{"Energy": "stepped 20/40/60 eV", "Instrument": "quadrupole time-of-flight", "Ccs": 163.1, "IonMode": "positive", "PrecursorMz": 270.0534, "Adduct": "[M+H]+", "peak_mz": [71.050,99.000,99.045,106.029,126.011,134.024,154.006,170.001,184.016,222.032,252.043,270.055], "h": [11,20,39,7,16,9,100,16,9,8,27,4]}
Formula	C12H12ClNO4
Neutral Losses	H2O (water) to 252.043
Name	2-chloro-5-(oxolane-3-amido)benzoic acid
Smiles	O=C(O)c1cc(NC(=O)C2CCOC2)ccc1Cl
